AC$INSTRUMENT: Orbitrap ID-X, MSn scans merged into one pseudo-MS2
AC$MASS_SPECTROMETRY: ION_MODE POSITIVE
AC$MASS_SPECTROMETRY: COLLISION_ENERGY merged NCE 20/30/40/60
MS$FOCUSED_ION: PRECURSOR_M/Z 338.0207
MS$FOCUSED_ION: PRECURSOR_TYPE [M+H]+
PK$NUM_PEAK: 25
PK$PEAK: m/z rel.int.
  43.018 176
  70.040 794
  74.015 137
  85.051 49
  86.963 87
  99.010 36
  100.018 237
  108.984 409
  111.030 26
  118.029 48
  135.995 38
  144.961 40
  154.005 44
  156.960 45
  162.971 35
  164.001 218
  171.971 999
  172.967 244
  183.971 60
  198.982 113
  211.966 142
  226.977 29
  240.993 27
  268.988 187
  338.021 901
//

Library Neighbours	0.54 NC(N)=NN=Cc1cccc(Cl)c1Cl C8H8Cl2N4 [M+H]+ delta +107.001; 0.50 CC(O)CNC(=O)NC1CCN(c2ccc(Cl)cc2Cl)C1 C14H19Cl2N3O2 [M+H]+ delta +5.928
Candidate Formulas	C13H9Cl2N5O2 (+0.3 ppm), C18H8ClNO4 (-2.3 ppm), C9H9F6N3S2 (-2.3 ppm), C9H7ClF3N7S (+3.0 ppm); 50 CHNOPSFCl formulas within 5 ppm
Formula	C13H9Cl2N5O2
Fragments	268.988 C11H7Cl2N2O2+, 211.966 C9H4Cl2NO+, 108.984 C6H2Cl+, 74.015 C6H2+, 70.040 C2H4N3+
Groups	amide; benzene ring; aryl chloride
Smiles	Cc1onc(-c2c(Cl)cccc2Cl)c1C(=O)Nn1cnnc1
